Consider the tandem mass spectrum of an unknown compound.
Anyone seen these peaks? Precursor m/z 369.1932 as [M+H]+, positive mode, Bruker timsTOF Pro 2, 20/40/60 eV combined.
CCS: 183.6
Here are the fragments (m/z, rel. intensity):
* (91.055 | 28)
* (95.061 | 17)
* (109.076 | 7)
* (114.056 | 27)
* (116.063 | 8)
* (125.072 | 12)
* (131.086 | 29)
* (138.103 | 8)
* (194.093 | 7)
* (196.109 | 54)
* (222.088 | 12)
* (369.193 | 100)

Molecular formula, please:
C20H24N4O3
Structure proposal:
CN1C(=O)COC(C(=O)NCC2CC2c2ccccc2)C1c1cnn(C)c1
